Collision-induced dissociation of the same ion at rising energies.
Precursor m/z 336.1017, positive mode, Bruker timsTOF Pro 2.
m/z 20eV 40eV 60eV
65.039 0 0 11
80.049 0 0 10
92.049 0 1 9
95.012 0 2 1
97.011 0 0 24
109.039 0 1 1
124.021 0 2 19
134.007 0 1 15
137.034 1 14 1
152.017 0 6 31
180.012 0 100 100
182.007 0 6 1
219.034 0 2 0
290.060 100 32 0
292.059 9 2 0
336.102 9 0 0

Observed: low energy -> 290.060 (C13H12N3O3S+) base peak; high energy -> 180.012 (C8H6NO2S+) base peak.
1. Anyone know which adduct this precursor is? [M+H]+
2. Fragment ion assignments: 290.060 C13H12N3O3S+, 180.012 C8H6NO2S+, 152.017 C7H6NOS+, 137.034 C6H5N2O2+, 134.007 C7H4NS+, 124.021 C6H6NS+
3. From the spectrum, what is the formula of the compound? C15H17N3O4S
4. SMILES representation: CCOC(=O)c1c(NC(=O)c2ccc(=O)n(C)n2)sc(C)c1C
